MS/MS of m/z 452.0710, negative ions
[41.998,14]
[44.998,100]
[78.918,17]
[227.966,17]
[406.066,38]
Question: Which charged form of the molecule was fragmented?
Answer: [M+HCOO]-
Question: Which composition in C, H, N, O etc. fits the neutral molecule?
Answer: C19H22BrNO4
Question: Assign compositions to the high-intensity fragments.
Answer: 406.066 C19H21BrNO4-, 227.966 C8H7BrNO2-, 78.918 Br-
Question: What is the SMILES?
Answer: COc1ccc(Br)c(C(=O)NCC(OCCO)c2ccc(C)cc2)c1
Question: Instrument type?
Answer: Orbitrap ID-X, MSn scans merged into one pseudo-MS2
Question: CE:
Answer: NCE 15/20/40/60 merged
